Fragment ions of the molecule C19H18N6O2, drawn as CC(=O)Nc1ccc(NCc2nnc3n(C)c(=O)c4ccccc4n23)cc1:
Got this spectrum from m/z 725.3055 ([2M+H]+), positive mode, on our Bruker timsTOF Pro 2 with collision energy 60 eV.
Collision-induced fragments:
213.078	100 C11H9N4O+
201.078	40 C10H9N4O+
163.088	13 C9H11N2O+
144.045	3 C9H6NO+
185.071	2
CCS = 247.0
